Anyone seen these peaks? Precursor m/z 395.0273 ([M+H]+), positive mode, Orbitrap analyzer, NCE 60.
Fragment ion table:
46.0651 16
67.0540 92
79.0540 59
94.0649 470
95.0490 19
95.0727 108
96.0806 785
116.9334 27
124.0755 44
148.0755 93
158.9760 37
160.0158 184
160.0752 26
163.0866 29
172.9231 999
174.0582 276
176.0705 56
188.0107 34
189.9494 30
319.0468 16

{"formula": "C13H19BrN2O5S", "rdbe": "5", "groups": "amide, methoxy, sulfonamide, piperidine, furan, aryl bromide", "smiles": "COC1(CNC(=O)c2ccc(Br)o2)CCN(S(C)(=O)=O)CC1"}
